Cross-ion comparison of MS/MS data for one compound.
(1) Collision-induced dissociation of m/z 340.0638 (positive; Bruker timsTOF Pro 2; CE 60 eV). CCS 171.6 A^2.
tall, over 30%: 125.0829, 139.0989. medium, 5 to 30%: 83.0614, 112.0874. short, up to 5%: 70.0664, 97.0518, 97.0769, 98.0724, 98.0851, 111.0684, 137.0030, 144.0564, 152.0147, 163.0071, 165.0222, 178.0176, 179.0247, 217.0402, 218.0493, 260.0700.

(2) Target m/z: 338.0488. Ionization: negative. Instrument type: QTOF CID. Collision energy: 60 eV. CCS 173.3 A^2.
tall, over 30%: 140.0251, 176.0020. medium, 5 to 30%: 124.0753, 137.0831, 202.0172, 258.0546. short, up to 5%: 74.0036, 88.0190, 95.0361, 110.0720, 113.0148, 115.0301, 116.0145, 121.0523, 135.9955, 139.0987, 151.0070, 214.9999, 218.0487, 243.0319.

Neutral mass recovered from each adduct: 339.0565 from 340.0638 as [M+H]+; 339.0561 from 338.0488 as [M-H]-.
What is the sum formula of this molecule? C13H14ClN5O2S. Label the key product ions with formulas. from the [M+H]+ precursor, 139.0989 C6H11N4+, 125.0829 C5H9N4+, 112.0874 C5H10N3+. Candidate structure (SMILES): CC(C)c1nc(NS(=O)(=O)c2cccc(Cl)c2C#N)n(C)n1.
